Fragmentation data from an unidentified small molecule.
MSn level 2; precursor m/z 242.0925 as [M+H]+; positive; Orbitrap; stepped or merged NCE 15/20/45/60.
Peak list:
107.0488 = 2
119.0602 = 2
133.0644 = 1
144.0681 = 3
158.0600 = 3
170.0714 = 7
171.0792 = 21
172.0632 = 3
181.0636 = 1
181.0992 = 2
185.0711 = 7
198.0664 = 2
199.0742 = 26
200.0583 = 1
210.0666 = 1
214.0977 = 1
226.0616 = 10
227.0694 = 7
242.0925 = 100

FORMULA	C13H11N3O2
SMILES	COc1ccc2c(c1)C(=Cc1cnc[nH]1)C(=O)N2
